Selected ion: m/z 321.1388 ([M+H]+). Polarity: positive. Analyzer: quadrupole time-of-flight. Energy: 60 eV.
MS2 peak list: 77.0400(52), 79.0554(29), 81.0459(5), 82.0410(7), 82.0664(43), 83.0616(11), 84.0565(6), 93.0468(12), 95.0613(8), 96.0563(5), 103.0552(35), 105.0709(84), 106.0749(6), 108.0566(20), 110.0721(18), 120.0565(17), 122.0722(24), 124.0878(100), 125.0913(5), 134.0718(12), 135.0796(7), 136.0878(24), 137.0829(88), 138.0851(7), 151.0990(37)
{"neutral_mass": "320.1307", "precursor_ion": "C15H21N4O2S+", "fragments": "137.0829 C6H9N4+; 124.0878 C6H10N3+; 105.0709 C8H9+", "diagnostic_ions": "77.0400 = phenyl", "formula": "C15H20N4O2S", "rdbe": "8", "groups": "sulfonamide, benzene ring", "smiles": "Cn1c(CNS(=O)(=O)CCc2ccccc2)nnc1C1CC1"}
